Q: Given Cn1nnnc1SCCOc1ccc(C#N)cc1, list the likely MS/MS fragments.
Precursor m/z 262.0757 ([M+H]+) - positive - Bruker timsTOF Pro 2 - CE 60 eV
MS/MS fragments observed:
strong (>30%): 102.0342 91.0544
medium (5-30%): 75.0232 116.0498 89.0391 117.0575 101.0389 76.0184 130.0403 74.0152 122.0064 94.9954 77.0391
weak (<5%): 120.0448 128.0496 90.0342
Ion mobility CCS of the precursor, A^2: 162.5
